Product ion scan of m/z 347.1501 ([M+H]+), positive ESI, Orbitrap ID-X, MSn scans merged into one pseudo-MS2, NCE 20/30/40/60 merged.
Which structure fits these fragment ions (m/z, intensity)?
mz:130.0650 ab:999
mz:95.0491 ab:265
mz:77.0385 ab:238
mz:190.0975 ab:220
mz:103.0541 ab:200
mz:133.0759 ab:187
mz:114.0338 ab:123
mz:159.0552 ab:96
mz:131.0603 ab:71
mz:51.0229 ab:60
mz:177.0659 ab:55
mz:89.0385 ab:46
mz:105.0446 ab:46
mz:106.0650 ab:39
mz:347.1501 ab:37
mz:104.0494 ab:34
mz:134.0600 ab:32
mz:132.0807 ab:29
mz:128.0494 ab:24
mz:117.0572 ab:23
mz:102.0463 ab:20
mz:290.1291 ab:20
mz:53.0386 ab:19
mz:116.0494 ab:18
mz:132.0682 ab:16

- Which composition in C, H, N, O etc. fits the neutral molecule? C20H18N4O2
- What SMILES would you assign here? c12cc(NC(=O)Cc3c[nH]c4ccccc34)ccc1[nH]c(C(=O)NC)c2
